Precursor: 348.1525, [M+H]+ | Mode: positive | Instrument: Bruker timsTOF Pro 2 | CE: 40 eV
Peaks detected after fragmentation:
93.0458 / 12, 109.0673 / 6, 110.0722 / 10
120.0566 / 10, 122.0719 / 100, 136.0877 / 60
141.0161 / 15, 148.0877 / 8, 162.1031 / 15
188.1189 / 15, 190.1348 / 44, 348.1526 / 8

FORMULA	C18H19F2N3O2
NAME	2,5-difluoro-N-{2-[4-(hydroxymethyl)piperidin-1-yl]pyridin-3-yl}benzamide
SMILES	O=C(Nc1cccnc1N1CCC(CO)CC1)c1cc(F)ccc1F
